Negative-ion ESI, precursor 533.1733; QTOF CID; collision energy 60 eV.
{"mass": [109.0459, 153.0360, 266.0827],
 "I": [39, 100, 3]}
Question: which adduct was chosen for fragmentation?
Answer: [2M-H]-
Question: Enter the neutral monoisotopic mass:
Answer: 267.0907
Question: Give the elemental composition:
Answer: C13H14FNO4
Question: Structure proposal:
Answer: O1CCN(C(=O)c2ccc(F)c(C)c2)C(C(=O)O)C1
